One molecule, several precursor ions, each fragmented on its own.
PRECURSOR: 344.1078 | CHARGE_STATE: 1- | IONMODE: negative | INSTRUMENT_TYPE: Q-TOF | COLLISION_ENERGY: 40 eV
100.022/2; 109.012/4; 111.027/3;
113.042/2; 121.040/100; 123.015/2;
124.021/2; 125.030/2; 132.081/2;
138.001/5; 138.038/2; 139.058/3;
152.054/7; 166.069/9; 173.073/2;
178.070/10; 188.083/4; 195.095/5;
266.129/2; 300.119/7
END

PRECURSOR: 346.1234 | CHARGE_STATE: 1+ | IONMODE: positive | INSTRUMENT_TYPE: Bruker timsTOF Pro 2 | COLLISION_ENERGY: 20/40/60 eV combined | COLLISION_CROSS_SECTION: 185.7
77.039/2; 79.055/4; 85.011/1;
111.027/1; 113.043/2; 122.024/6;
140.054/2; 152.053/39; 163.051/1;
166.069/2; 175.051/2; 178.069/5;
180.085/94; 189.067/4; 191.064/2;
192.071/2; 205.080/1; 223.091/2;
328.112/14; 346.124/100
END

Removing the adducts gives 345.1151 from 344.1078 as [M-H]-, 345.1161 from 346.1234 as [M+H]+.
So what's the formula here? C17H19N3O3S. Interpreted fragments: from the [M-H]- precursor, 300.119 C16H18N3OS-, 178.070 C10H12NS-, 166.069 C9H12NS-, 152.054 C8H10NS-, 121.040 C6H5N2O-. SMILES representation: O=C(O)c1ccc(C(=O)NCCCc2nc3c(s2)CCCC3)nc1.
